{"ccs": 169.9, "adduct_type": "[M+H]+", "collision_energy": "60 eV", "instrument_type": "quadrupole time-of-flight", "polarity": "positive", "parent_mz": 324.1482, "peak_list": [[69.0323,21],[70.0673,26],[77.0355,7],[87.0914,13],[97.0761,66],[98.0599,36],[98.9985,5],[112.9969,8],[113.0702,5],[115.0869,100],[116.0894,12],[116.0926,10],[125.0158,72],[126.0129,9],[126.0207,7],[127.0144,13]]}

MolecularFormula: C16H22ClN3O2. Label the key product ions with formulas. 125.0158 C7H6Cl+, 115.0869 C5H11N2O+, 97.0761 C5H9N2+. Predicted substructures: lactam, urea, benzene ring, aryl chloride. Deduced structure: CN1CCC(NC(=O)NCC(C)(C)c2cccc(Cl)c2)C1=O.
